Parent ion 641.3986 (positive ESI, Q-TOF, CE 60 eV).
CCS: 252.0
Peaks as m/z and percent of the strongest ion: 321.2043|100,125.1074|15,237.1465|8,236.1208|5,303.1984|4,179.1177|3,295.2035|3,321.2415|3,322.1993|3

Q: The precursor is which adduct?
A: [2M+H]+
Q: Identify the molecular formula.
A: C15H24N6O2
Q: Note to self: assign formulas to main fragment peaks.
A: 321.2043 C15H25N6O2+, 237.1465 C10H17N6O+, 125.1074 C7H13N2+
Q: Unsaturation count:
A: 7
Q: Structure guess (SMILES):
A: O=C(NCC1CN2CCN1CC2)c1cn(C2CCOCC2)nn1
